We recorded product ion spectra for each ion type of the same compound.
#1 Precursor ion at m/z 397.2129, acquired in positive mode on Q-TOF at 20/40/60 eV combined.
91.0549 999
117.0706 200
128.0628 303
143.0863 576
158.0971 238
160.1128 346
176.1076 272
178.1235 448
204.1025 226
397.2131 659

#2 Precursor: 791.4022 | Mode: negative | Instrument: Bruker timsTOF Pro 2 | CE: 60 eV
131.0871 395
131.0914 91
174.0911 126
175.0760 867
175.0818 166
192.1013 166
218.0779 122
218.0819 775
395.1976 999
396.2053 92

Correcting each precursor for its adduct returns 396.2056 from 397.2129 as [M+H]+, 396.2047 from 791.4022 as [2M-H]-.
1. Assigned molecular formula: C23H28N2O4
2. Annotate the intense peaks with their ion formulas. from the [M+H]+ precursor, 178.1235 C11H16NO+; 160.1128 C11H14N+; 143.0863 C11H11+; 128.0628 C10H8+; 91.0549 C7H7+
3. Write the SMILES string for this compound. C1(CO)(c2ccccc2)CCN(C(=O)NC(CCC(=O)O)Cc2ccccc2)C1
